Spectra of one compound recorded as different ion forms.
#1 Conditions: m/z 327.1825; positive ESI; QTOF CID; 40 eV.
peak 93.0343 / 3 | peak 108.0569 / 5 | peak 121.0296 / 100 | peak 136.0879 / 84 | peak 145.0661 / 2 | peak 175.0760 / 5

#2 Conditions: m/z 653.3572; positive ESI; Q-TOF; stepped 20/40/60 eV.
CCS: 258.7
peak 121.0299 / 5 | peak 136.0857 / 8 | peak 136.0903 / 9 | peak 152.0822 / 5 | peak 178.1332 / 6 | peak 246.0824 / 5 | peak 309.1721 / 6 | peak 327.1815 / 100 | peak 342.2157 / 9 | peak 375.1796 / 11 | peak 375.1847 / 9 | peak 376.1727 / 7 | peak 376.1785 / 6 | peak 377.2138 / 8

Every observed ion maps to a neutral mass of 326.1752 from 327.1825 as [M+H]+; 326.1750 from 653.3572 as [2M+H]+.
Formula	C18H22N4O2
Fragments	from the [M+H]+ precursor, 175.0760 C11H11O2+; 136.0879 C7H10N3+; 121.0296 C7H5O2+; 108.0569 C5H6N3+; 93.0343 C6H5O+
Smiles	O=C(NCCc1nnc2n1CCC2)c1ccc(OCC2CC2)cc1
